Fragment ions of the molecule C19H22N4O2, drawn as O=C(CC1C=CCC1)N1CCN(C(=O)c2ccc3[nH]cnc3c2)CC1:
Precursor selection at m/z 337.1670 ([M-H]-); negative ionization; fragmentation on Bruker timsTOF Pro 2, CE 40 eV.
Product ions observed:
116.0385	7
172.0517	36
186.0672	15
227.0945	100
229.1091	27
269.1056	28
335.1493	3
337.1671	76
Collision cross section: 193.5
